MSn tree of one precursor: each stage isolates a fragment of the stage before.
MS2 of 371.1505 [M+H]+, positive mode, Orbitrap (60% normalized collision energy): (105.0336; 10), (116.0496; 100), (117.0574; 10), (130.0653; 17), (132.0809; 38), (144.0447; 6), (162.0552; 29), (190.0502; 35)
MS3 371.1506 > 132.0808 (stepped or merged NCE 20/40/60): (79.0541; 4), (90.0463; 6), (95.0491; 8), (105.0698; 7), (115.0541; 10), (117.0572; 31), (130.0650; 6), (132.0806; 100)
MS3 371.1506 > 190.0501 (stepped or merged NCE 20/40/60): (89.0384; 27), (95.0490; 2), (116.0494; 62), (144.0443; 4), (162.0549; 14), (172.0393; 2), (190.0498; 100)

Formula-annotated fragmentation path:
C22H19N4O2+ -(C13H9N3O2)-> C9H10N+
Which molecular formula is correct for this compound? C22H18N4O2
Enter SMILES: c1ccccc1-c1nc(C(=O)N2CC(n3cccn3)Cc3ccccc32)co1
